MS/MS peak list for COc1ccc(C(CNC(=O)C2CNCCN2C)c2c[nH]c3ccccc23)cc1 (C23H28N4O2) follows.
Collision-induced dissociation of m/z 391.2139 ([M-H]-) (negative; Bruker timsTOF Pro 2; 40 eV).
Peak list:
	{"mz": 87.0556, "int": 7} <C3H7N2O->
	{"mz": 142.0987, "int": 33} <C6H12N3O->
	{"mz": 220.0767, "int": 100} <C15H10NO->
	{"mz": 221.0836, "int": 52}
	{"mz": 236.1078, "int": 3} <C16H14NO->
	{"mz": 391.2149, "int": 12} <C23H27N4O2->
CCS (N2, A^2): 199.8
